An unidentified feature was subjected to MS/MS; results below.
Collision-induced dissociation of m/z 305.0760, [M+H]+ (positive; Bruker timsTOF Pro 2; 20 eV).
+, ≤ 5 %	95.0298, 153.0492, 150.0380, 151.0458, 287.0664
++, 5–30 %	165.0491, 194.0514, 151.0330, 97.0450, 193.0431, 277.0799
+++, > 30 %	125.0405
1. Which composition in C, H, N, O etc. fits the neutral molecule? C15H13FN2O2S
2. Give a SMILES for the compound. Cc1sc(NC(=O)COc2ccc(F)cc2)c(C#N)c1C
